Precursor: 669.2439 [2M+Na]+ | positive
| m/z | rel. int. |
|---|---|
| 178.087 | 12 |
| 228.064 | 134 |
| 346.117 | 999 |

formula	C18H17N3O3
smiles	O=C(c1ccoc1)N1CCCCC1c1nc(-c2ccccc2)no1
instrument	Bruker timsTOF Pro 2
collision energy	40 eV
ccs	245.2
